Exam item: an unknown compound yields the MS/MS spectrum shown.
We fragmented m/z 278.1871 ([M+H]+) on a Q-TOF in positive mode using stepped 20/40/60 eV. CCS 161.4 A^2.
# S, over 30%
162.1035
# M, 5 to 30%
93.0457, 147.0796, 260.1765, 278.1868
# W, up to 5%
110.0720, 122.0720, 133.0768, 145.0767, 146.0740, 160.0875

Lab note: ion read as [M+H]+, so M = 278.1871 - 1.0073 = 277.1798 Da.
8 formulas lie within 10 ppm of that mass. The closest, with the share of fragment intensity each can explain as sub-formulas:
C12H24FN3O3 -1.2 ppm, 96%
C15H23N3O2 +2.9 ppm, 100%
C13H28NO3P -3.1 ppm, 96%
C8H20FN9O +8.4 ppm, 100%
Result: C15H23N3O2 (+2.9 ppm, RDBE 6). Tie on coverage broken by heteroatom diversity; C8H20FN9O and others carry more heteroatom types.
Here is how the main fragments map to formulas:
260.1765 C15H22N3O+, loss of water (H2O)
162.1035 C9H12N3+, loss of C6H12O2
160.0875 C9H10N3+, loss of C6H14O2
147.0796 C10H11O+, loss of C5H13N3O
93.0457 C5H5N2+, loss of C10H19NO2
Fragment-to-structure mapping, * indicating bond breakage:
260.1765 *C1(C)CCOCC1C1CCCN1c1nccc(C)n1
162.1035 *C1CCCN1c1nccc(C)n1
160.0875 *C1CCCN1c1nccc(C)n1
93.0457 *c1nccc(C)n1
Confirmed: Cc1ccnc(N2CCCC2C2COCCC2(C)O)n1 (C15H23N3O2).
